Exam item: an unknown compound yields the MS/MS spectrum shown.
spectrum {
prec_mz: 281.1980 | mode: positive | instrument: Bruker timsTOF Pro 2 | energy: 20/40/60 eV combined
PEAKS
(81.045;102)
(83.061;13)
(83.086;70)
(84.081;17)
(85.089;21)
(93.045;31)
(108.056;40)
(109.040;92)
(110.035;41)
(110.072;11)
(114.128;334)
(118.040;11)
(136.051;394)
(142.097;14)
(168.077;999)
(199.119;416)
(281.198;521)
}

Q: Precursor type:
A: [M+H]+
Q: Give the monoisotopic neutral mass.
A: 280.1899
Q: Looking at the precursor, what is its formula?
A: C14H25N4O2+
Q: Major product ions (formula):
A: 199.119 C8H15N4O2+; 168.077 C7H10N3O2+; 136.051 C6H6N3O+
Q: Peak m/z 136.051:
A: C6H6N3O+
Q: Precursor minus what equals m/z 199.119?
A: C6H10
Q: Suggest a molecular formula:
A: C14H24N4O2
Q: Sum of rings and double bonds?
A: 5
Q: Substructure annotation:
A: methoxy, urea, pyrazole
Q: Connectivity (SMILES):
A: COCCn1cc(NC(=O)N(C)C(C)C2(C)CC2)cn1
